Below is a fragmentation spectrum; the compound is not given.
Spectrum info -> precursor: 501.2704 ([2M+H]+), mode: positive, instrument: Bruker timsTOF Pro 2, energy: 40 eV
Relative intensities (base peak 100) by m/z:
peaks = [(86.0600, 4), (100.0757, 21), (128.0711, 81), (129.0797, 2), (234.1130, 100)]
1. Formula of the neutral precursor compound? C13H18N2O3
2. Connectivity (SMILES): NCc1ccc(OCC(=O)N2CCOCC2)cc1
